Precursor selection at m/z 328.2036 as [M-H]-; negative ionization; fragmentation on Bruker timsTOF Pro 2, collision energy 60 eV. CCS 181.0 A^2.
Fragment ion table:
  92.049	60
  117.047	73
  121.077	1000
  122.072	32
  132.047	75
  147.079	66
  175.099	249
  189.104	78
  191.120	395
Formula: C19H27N3O2
Smiles: CC(C)C(=O)Nc1cccc(CNC(=O)NCC2CC=CCC2)c1
